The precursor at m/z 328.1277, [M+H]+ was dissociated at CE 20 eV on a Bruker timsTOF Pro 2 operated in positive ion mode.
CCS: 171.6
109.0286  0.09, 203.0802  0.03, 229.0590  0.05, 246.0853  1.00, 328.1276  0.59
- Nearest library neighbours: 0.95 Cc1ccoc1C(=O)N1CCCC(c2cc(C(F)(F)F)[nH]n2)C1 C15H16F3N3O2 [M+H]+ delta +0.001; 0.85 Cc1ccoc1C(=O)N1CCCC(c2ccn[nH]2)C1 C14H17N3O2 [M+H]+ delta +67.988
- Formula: C15H16F3N3O2
- What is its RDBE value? 8
- Predicted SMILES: Cc1ccc(C(=O)N2CCCC(c3cc(C(F)(F)F)[nH]n3)C2)o1
